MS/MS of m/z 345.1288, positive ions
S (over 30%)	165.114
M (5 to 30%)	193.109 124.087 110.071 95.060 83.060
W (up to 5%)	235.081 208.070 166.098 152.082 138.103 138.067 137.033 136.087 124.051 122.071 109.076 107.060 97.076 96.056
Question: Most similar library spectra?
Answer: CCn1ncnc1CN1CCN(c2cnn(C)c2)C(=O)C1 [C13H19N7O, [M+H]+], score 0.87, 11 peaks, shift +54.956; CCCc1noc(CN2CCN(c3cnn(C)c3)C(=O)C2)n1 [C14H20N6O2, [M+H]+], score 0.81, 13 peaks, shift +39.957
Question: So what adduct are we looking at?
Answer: [M+H]+
Question: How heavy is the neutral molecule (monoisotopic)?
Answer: 344.1209
Question: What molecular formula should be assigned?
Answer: C13H15F3N6O2
Question: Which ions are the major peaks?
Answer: 193.109 C9H13N4O+; 138.103 C7H12N3+; 124.087 C6H10N3+; 124.051 C5H6N3O+; 110.071 C5H8N3+; 97.076 C5H9N2+; 95.060 C5H7N2+; 83.060 C4H7N2+
Question: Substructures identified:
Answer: lactam, tertiary amine, piperazine, pyrazole, trifluoromethyl
Question: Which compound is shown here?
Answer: 1-(1-methyl-1H-pyrazol-4-yl)-4-{[3-(2,2,2-trifluoroethyl)-1,2,4-oxadiazol-5-yl]methyl}piperazin-2-one
Question: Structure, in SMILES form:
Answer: Cn1cc(N2CCN(Cc3nc(CC(F)(F)F)no3)CC2=O)cn1
Question: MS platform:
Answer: Bruker timsTOF Pro 2
Question: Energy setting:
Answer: 40 eV
Question: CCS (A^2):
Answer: 167.7
